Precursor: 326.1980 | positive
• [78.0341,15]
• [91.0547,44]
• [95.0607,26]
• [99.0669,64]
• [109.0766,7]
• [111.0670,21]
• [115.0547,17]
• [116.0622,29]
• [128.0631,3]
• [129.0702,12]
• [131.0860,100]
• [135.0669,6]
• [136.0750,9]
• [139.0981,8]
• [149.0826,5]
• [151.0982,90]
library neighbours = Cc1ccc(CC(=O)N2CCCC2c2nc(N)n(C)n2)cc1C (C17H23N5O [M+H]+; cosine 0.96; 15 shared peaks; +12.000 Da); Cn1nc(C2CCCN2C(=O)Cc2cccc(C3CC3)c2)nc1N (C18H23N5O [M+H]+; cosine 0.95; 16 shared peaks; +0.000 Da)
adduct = [M+H]+
candidate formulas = C18H23N5O (+1.4 ppm), C17H28ClN3O (-4.2 ppm), C17H27NO5 (+5.5 ppm), C15H27N5OS (-8.9 ppm), C16H33Cl2NO (-9.8 ppm); 22 CHNOPSFCl formulas within 10 ppm
formula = C18H23N5O
fragments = 151.0982 C7H11N4+, 131.0860 C10H11+, 116.0622 C9H8+, 99.0669 C3H7N4+, 91.0547 C7H7+
diagnostic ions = 91.0547 = benzyl/tropylium
rdbe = 10
smiles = C1CCc2cc(CC(=O)N3CCCC3c3nc(N)n(C)n3)ccc21
instrument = Bruker timsTOF Pro 2
collision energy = 60 eV
ccs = 184.0
